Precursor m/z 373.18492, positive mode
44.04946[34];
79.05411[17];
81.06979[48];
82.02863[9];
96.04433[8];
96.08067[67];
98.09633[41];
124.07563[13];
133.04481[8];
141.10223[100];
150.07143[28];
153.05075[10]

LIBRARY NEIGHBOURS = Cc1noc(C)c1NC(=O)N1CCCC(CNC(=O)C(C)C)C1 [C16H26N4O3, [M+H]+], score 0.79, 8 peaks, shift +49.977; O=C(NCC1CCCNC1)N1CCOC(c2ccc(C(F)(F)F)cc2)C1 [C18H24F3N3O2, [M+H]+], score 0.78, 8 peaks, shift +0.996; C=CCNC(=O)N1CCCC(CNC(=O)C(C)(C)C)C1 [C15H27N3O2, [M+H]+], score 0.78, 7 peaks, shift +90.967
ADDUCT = [M+H]+
NEUTRAL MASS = 372.1773
FORMULA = C17H23F3N4O2
FRAGMENTS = 150.07143 C9H9FN+; 141.10223 C7H13N2O+; 124.07563 C7H10NO+; 98.09633 C6H12N+; 96.08067 C6H10N+; 81.06979 C6H9+; 79.05411 C6H7+; 44.04946 C2H6N+
SMILES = NC(=O)NCC1CCCN(C(=O)NCCc2ccccc2C(F)(F)F)C1
INSTRUMENT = Orbitrap ID-X
COLLISION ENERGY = NCE 60%
